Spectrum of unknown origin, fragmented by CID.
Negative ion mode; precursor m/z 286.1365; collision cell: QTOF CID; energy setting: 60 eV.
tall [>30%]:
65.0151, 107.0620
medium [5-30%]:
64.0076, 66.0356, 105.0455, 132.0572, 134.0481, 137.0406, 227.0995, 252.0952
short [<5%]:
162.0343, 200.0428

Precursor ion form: [M-H]-. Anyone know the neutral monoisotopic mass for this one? 287.1434. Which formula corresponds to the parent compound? C16H18FN3O. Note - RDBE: 9. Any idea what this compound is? 5-cyclopropyl-N-[1-(4-fluorophenyl)ethyl]-N-methyl-1H-pyrazole-3-carboxamide. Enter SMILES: CC(c1ccc(F)cc1)N(C)C(=O)c1cc(C2CC2)[nH]n1.
